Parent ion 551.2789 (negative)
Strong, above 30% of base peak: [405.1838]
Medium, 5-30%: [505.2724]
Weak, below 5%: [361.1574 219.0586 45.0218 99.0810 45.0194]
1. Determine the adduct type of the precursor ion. [M+HCOO]-
2. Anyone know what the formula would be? C27H42N2O5S
3. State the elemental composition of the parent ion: C28H43N2O7S-
4. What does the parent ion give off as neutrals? CH2O2 (formic acid from the adduct) to 505.2724
5. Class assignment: Macrolides and analogues / Epothilones and analogues
6. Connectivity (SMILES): CC(=Cc1csc(C)n1)C1CC2OC2(C)CCCC(C)C(O)C(C)C(=O)C(C)(C)C(O)CC(=O)N1
7. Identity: Ixabepilone
8. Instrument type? Orbitrap ID-X
9. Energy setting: NCE 20
